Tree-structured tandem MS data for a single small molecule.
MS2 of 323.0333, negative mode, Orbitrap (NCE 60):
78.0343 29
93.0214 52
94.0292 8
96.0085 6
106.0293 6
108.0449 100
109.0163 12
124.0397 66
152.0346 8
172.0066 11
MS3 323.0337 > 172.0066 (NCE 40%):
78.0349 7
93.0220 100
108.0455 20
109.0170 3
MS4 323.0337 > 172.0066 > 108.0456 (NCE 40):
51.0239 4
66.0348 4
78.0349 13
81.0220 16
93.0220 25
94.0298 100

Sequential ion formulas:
C13H11N2O6S- -(C7H5NO3)-> C6H6NO3S- -(O2S)-> C6H6NO-
Adduct: [M-H]-
Formula: C13H12N2O6S
Smiles: COc1cncc(S(=O)(=O)Nc2ccc(C(=O)O)cc2O)c1
